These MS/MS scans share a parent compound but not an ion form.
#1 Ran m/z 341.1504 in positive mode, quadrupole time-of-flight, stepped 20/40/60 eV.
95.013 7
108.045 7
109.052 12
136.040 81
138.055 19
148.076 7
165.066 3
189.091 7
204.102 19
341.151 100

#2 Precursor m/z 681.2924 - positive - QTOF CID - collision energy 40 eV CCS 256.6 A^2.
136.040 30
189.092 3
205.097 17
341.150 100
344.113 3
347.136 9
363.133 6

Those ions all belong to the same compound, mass 340.1431 from 341.1504 as [M+H]+, 340.1426 from 681.2924 as [2M+H]+.
Write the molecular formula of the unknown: C19H20N2O4. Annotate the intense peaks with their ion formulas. from the [2M+H]+ precursor, 341.150 C19H21N2O4+; 205.097 C11H13N2O2+; 136.040 C7H6NO2+. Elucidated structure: Cn1cc(C(=O)N2CCCC2c2cccc3c2OCCO3)ccc1=O.
